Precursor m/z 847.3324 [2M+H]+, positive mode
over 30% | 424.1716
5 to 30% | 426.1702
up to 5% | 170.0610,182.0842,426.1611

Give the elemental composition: C23H25N3O3S. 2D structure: Cc1ccc(S(=O)(=O)N2CCCN(C(=O)c3cc(C)nc4ccccc34)CC2)cc1. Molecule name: 2-methyl-4-[4-(4-methylbenzenesulfonyl)-1,4-diazepane-1-carbonyl]quinoline. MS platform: Bruker timsTOF Pro 2. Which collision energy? 60 eV. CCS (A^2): 291.0.
